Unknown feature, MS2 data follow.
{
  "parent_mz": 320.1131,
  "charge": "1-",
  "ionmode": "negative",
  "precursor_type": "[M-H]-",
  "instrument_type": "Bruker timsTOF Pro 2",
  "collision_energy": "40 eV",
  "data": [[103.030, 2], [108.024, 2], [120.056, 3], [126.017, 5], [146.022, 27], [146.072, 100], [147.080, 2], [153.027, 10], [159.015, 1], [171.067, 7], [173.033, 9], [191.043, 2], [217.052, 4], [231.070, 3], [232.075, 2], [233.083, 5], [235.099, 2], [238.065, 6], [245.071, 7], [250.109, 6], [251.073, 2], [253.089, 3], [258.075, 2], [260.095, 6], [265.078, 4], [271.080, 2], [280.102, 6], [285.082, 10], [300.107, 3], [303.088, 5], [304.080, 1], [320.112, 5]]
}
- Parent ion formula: C15H13F3N5-
- Assign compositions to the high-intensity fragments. 285.082 C14H9F2N5-; 146.072 C8H8N3-; 146.022 C6H3F3N-
- Identify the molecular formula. C15H14F3N5
- Groups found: aniline nitrogen, pyridine, pyrazole, trifluoromethyl
- SMILES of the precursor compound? Cc1nn(C)c2ncc(CNc3cc(C(F)(F)F)ccn3)cc12
